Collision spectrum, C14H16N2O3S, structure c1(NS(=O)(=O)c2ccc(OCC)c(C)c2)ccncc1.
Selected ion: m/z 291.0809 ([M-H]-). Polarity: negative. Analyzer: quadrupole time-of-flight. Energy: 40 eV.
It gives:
strong (>30%): 171.0693 198.0802
medium (5-30%): 106.0423 122.0382 197.0723 262.0426
weak (<5%): 92.0381 131.0503 147.0667 147.0709 158.0603 182.0499
